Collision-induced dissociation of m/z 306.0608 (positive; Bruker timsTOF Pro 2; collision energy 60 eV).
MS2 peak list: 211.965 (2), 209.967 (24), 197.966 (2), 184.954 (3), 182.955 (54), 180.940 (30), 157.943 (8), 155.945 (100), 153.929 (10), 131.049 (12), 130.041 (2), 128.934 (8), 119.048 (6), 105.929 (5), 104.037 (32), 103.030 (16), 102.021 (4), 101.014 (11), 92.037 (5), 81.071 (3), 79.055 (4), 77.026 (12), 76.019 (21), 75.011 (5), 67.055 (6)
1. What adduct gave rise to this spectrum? [M+H]+
2. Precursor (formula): C14H17BrN3+
3. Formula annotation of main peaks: 209.967 C7H5BrN3+; 182.955 C6H4BrN2+; 180.940 C6H2BrN2+; 155.945 C5H3BrN+; 131.049 C7H5N3+; 104.037 C6H4N2+; 103.030 C6H3N2+; 101.014 C6HN2+
4. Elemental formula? C14H16BrN3
5. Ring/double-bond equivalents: 8
6. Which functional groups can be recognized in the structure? aniline nitrogen, nitrile, pyridine, aryl bromide
7. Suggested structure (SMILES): N#Cc1cc(Br)cnc1N1CCC12CCCCC2
8. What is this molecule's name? 2-{1-azaspiro[3.5]nonan-1-yl}-5-bromopyridine-3-carbonitrile
